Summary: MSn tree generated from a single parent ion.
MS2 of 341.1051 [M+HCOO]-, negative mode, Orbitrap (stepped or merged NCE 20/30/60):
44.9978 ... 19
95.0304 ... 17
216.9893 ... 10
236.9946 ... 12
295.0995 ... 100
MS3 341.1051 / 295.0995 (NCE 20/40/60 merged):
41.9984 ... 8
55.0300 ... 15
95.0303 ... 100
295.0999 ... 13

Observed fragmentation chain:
C17H14FN4O3-, minus CH2O2 gives C16H12FN4O-
What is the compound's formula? C16H13FN4O. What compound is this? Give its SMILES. Cn1cnc(-c2cccc(NC(=O)c3ccc(F)cc3)c2)n1.
